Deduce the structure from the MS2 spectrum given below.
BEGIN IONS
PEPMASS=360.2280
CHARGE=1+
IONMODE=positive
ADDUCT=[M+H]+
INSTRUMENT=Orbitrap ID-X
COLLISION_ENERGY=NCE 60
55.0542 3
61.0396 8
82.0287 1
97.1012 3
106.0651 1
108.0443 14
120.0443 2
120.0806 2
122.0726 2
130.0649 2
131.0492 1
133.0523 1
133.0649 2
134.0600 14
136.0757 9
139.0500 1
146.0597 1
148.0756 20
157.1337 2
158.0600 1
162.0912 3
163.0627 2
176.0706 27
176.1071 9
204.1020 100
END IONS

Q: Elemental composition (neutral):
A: C20H29N3O3
Q: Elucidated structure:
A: C1C(=O)N(c2ccc(OCC)cc2)CC1NC(=O)NC1CCCCC1C
